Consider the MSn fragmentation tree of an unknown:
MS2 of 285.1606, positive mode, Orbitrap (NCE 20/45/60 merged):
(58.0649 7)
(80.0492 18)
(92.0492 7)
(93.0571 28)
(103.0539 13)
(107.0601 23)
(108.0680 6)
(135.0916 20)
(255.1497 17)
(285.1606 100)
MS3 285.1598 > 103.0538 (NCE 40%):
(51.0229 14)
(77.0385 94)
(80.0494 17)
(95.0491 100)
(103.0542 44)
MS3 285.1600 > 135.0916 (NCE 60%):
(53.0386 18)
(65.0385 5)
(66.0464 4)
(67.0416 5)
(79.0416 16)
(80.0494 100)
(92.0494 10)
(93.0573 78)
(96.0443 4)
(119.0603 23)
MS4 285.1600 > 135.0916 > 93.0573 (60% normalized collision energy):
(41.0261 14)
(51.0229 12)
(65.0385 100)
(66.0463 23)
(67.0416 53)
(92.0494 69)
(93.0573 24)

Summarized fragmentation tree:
C17H21N2O2+ -(C9H14N2O2)-> C8H7+
C17H21N2O2+ -(C9H10O2)-> C8H11N2+ -(C2H4N)-> C6H7N+
Which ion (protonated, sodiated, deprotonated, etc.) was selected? [M+H]+. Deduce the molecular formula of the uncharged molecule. C17H20N2O2. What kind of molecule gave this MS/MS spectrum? Phenylacetamides. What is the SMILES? C(CO)(C(=O)N(CC)Cc1ccncc1)c1ccccc1. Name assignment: tropicamide.
